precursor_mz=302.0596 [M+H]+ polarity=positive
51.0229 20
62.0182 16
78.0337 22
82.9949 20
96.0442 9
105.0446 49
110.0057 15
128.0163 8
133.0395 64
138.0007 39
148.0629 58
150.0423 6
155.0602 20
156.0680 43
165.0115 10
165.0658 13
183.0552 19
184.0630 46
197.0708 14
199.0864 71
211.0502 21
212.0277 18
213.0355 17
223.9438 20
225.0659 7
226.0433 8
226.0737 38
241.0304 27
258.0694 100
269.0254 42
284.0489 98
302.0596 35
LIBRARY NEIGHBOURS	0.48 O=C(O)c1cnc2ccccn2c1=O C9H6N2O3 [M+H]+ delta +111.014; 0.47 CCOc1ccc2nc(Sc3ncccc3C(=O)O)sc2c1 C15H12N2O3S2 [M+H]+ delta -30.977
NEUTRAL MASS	301.0521
CANDIDATE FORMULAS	C14H11N3O3S (+0.7 ppm), C9H14F2NO6P (-1.2 ppm), C10H14ClF2NO5 (-1.8 ppm), C12H16NO4PS (-4.8 ppm); 28 CHNOPSFCl formulas within 5 ppm
FORMULA	C14H11N3O3S
FRAGMENTS	284.0489 C14H10N3O2S+, 269.0254 C13H7N3O2S+, 258.0694 C13H12N3OS+, 148.0629 C8H8N2O+, 138.0007 C6H4NOS+, 133.0395 C7H5N2O+, 105.0446 C6H5N2+, 78.0337 C5H4N+
NEUTRAL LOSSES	H2O (water) to 284.0489; CO2 (carbon dioxide) to 258.0694
SMILES	COc1ccc2nc(Sc3ncccc3C(=O)O)[nH]c2c1
NAME	2-[(6-methoxy-1H-1,3-benzodiazol-2-yl)sulfanyl]pyridine-3-carboxylic acid
INSTRUMENT	Orbitrap ID-X, MSn scans merged into one pseudo-MS2
COLLISION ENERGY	merged NCE 20/30/40/60
